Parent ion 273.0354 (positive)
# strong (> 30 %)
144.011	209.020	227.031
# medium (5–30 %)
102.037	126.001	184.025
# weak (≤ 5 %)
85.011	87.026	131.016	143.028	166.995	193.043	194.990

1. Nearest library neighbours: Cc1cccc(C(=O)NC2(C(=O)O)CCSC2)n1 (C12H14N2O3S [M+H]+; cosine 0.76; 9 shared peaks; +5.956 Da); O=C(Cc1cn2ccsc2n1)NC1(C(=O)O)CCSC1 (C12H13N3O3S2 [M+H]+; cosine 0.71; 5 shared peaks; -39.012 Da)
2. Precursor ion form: [M+H]+
3. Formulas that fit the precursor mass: C15H6F2O3 (-1.4 ppm), C10H7ClF2N4O (+1.8 ppm), C18H5FO2 (+2.8 ppm), C10H12N2O3S2 (-3.0 ppm); 24 CHNOPSFCl formulas within 5 ppm
4. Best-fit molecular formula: C10H12N2O3S2
5. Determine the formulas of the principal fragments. 227.031 C9H11N2OS2+; 209.020 C9H9N2S2+; 144.011 C5H6NO2S+; 143.028 C5H7N2OS+; 131.016 C5H7O2S+; 126.001 C5H4NOS+; 102.037 C4H8NS+; 87.026 C4H7S+
6. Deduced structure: Cc1nc(C(=O)NC2(C(=O)O)CCSC2)cs1
7. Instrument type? Orbitrap ID-X
8. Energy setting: NCE 30%
